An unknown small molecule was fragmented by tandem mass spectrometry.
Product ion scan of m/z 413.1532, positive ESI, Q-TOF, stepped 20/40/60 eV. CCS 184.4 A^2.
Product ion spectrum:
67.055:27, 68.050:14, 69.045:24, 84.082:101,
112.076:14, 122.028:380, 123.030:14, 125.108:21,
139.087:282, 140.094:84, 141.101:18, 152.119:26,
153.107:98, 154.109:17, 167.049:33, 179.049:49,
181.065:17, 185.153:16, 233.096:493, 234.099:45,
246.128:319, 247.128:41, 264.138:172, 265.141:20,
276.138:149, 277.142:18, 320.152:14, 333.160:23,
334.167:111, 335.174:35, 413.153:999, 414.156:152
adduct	[M+H]+
formula	C14H28N4O6S2
smiles	CCS(=O)(=O)NCC(=O)N1CCCC1CN(C)C(=O)CN(C)S(C)(=O)=O
name	N-{[(2R)-1-(2-ethanesulfonamidoacetyl)pyrrolidin-2-yl]methyl}-N-methyl-2-(N-methylmethanesulfonamido)acetamide
